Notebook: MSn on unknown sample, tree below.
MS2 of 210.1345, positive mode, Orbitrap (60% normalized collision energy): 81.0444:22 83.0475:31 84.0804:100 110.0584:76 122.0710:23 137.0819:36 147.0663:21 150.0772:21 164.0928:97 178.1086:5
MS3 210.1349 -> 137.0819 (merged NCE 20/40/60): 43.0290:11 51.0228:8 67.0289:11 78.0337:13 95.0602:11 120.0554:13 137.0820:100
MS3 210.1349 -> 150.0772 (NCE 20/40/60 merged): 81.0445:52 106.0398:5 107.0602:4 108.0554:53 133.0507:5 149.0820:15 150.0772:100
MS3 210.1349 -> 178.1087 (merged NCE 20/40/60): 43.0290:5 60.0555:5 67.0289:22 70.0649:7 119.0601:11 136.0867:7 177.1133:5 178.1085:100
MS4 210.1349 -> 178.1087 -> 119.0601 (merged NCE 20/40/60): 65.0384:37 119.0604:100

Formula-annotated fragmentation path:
C9H16N5O+ -(C3H7NO)-> C6H9N4+
C9H16N5O+ -(C3H8O)-> C6H8N5+
C9H16N5O+ -(CH4O)-> C8H12N5+ -(CH5N3)-> C7H7N2+
1. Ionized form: [M+H]+
2. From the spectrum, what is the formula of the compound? C9H15N5O
3. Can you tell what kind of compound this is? Amines
4. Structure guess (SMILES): N=c1nc(N2CCCCC2)cc(N)n1O
5. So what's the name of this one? minoxidil
